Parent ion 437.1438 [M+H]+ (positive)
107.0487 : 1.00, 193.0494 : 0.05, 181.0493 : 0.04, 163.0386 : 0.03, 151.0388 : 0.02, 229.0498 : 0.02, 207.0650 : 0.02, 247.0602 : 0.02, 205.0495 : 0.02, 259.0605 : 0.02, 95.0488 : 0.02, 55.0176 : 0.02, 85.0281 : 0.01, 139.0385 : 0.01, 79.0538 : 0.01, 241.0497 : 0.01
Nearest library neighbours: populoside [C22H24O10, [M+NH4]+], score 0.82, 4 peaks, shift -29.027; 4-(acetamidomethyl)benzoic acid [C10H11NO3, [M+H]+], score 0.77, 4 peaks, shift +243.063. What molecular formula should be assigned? C21H24O10. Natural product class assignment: Shikimates and Phenylpropanoids; Flavonoids; Chalcones. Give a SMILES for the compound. Oc1ccc(CCC(=O)c2c(O)cc(O)c(C3OC(CO)C(O)C(O)C3O)c2O)cc1. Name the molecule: Nothofagin. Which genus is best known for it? Aspalathus. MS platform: Orbitrap ID-X. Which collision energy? 60% (normalized).
